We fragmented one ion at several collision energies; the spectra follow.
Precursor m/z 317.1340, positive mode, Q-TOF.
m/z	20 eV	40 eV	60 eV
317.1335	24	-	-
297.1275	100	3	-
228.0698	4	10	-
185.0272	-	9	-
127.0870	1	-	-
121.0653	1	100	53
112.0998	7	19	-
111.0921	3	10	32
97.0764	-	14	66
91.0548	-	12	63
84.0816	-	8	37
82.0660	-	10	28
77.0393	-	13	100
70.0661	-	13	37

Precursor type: [M+H]+
Exercise: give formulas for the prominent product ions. 297.1275 C14H21N2O3S+, 228.0698 C10H14NO3S+, 121.0653 C8H9O+, 112.0998 C6H12N2+, 111.0921 C6H11N2+, 97.0764 C5H9N2+, 91.0548 C7H7+, 84.0816 C5H10N+
Formula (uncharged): C14H21FN2O3S
Report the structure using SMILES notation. CCOc1cccc(S(=O)(=O)N2CCNCC(C)(F)C2)c1
